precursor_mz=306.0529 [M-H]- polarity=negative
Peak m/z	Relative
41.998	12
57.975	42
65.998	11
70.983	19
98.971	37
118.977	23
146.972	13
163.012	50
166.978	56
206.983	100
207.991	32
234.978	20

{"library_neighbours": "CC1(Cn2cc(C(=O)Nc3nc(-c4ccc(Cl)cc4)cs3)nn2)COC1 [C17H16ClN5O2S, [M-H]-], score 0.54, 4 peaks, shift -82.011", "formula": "C11H12F3N3O2S", "fragments": "70.983 C2HNS-; 57.975 CNS-; 41.998 CNO-", "smiles": "O=C(CSc1nc(=O)cc(C(F)(F)F)[nH]1)N1CCCC1", "instrument": "Orbitrap ID-X, MSn scans merged into one pseudo-MS2", "collision_energy": "stepped or merged NCE 20/30/40/60"}
